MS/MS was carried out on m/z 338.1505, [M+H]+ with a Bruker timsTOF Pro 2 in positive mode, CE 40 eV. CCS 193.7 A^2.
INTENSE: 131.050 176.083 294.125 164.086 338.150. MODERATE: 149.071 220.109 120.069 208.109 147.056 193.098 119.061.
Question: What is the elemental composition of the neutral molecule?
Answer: C19H19N3O3
Question: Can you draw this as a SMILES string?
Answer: O=C(NCc1cc2ccccc2o1)c1ccc(N2CCOCC2)nc1
